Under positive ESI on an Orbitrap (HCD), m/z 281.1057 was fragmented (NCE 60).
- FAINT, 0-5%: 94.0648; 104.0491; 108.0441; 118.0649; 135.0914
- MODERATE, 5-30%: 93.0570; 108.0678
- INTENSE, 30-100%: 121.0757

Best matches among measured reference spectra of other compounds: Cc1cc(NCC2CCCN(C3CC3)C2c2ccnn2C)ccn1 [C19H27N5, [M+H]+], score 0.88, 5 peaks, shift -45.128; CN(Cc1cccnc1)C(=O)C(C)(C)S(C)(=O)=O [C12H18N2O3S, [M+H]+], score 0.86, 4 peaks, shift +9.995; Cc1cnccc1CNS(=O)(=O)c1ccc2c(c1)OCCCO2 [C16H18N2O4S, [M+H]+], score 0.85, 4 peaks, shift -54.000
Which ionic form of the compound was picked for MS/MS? [M+H]+
So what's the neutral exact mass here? 280.0994
Candidate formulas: C9H14F2N4O4 (+0.4 ppm), C14H17ClN2O2 (+2.0 ppm), C13H17N2O3P (+2.7 ppm), C12H16N4O2S (-3.5 ppm), C12H22ClO3P (-3.9 ppm); 14 CHNOPSFCl formulas within 5 ppm
Formula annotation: C12H16N4O2S
Main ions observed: 135.0914 C8H11N2+, 121.0757 C7H9N2+, 108.0678 C6H8N2+, 94.0648 C6H8N+, 93.0570 C6H7N+
Identify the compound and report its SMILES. CCN(c1cccnc1C)S(=O)(=O)c1ccnn1C
